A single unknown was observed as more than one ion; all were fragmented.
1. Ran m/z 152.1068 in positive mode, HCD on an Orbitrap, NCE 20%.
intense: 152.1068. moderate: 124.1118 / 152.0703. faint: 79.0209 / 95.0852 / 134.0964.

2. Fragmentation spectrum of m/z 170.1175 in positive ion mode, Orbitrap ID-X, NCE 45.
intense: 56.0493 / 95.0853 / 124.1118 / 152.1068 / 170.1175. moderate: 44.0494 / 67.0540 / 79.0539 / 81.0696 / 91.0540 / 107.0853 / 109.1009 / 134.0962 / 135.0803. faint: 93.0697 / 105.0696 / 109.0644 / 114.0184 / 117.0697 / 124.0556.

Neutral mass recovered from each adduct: 169.1101 from 152.1068 as [M+H-H2O]+, 169.1102 from 170.1175 as [M+H]+.
Identify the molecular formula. C9H15NO2. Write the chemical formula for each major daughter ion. from the [M+H-H2O]+ precursor, 134.0964 C9H12N+, 124.1118 C8H14N+, 95.0852 C7H11+. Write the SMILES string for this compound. O=C(O)C1C2CCCC1CNC2.
